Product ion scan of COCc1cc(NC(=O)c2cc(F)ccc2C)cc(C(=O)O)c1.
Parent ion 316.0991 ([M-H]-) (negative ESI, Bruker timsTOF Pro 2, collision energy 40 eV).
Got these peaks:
272.1108 / 4 C16H15FNO2-; 162.0577 / 6; 152.0515 / 100 C8H7FNO-; 109.0455 / 61 C7H6F-; 89.0390 / 17 C7H5-
Collision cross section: 197.3
